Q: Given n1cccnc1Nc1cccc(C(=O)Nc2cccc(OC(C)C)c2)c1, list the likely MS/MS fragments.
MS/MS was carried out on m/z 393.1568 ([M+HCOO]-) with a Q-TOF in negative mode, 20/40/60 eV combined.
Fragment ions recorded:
134.024 Th / 21
171.079 Th / 2
252.078 Th / 3
303.086 Th / 26
303.101 Th / 7
304.098 Th / 2
305.105 Th / 12
347.151 Th / 100
CCS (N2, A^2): 202.6
